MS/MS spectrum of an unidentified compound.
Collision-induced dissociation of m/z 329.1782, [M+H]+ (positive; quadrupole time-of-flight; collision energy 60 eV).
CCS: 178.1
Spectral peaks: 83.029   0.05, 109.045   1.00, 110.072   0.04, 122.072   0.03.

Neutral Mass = 328.1699
Precursor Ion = C18H22FN4O+
Fragments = 122.072 C6H8N3+, 110.072 C5H8N3+, 109.045 C7H6F+
Diagnostic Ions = 109.045 = fluorobenzyl
Formula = C18H21FN4O
Rdbe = 10
Groups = amide; benzene ring; aryl fluoride
Smiles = n1cn(C2CC2)c(CNC(=O)C2(c3cccc(F)c3)CCCC2)n1
